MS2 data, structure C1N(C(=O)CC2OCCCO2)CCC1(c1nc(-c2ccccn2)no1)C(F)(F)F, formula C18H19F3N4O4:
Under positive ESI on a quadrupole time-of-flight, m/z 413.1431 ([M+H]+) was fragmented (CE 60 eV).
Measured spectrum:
Major	71.013	78.034	87.044
Moderate	98.040	120.056	126.036	132.057	146.041	208.069	245.084	265.090
Minor	100.020	118.047	119.031	137.021	236.065
Ion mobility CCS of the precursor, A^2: 177.3
